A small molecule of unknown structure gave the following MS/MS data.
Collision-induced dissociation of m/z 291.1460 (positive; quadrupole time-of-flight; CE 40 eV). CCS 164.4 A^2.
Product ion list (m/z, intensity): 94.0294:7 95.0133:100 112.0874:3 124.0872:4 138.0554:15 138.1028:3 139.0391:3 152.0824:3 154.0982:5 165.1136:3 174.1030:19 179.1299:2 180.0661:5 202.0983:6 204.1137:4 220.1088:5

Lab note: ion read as [M+H]+, so M = 291.1460 - 1.0073 = 290.1387 Da.
Candidates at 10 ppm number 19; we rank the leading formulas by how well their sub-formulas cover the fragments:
C14H18N4O3 +2.9 ppm, 100%
C9H19ClN8O +5.8 ppm, 100%
C8H19N8O2P +6.4 ppm, 100%
C12H23N2O4P -2.8 ppm, 97%
Rather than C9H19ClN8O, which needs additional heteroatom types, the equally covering C14H18N4O3 is selected (+2.9 ppm, RDBE 8).
Major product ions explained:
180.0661 C9H10NO3+, loss of C5H9N3
154.0982 C7H12N3O+, loss of C7H7NO2
138.0554 C7H8NO2+, loss of C7H11N3O
95.0133 C5H3O2+, loss of C9H16N4O
94.0294 C5H4NO+, loss of C9H15N3O2
Substructure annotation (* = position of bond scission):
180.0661 *C1CN(C(=O)c2ccco2)CCO1
95.0133 *C(=O)c1ccco1
What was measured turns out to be CC(C)c1n[nH]c(C2CN(C(=O)c3ccco3)CCO2)n1, i.e. C14H18N4O3.
